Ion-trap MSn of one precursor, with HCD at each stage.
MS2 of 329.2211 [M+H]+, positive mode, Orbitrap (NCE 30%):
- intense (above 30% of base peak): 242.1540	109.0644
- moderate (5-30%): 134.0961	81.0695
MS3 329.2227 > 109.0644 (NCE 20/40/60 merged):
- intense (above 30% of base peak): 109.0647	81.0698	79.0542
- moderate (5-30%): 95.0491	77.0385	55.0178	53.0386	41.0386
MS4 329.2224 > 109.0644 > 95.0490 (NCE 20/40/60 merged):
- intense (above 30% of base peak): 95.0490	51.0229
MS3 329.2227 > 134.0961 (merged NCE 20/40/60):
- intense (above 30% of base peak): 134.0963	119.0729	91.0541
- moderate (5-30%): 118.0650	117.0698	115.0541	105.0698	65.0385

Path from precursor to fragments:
C20H29N2O2+ -(C13H20N2O)-> C7H9O+ -(CH2)-> C6H7O+
C20H29N2O2+ -(C11H17NO2)-> C9H12N+
1. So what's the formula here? C20H28N2O2
2. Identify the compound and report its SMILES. Cc1cccc(C(CNC(=O)C2C3CCCC32)N2CCOCC2)c1
